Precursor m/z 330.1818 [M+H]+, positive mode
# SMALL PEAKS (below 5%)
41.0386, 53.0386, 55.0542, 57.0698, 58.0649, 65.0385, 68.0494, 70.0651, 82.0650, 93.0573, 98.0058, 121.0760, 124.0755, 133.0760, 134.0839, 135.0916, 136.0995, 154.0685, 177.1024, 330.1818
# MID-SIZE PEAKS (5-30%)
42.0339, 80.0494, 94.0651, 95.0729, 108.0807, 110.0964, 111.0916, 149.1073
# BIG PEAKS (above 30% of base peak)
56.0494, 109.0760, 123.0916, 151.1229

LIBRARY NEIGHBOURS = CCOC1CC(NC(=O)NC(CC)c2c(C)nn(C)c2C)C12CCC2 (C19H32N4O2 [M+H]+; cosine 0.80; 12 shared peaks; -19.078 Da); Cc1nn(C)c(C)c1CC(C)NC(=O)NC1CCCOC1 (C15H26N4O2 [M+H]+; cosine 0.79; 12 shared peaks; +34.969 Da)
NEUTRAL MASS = 329.1739
FORMULA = C18H23N3O3
PRECURSOR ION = C18H24N3O3+
FRAGMENTS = 151.1229 C9H15N2+, 123.0916 C7H11N2+, 109.0760 C6H9N2+
SMILES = CCC(NC(=O)Cc1cccc(C(=O)O)c1)c1c(C)nn(C)c1C
INSTRUMENT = Orbitrap ID-X, MSn scans merged into one pseudo-MS2
COLLISION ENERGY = stepped or merged NCE 20/30/40/60
